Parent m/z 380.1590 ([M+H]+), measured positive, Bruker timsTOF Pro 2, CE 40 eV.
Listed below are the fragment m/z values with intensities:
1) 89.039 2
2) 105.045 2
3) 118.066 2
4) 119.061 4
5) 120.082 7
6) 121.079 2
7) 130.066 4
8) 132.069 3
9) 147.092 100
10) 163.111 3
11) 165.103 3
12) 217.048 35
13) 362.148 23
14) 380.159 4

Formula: C19H20F3N3O2
Smiles: O=C(Nc1ccc(N2CCCC2)cn1)c1ccc(COCC(F)(F)F)cc1
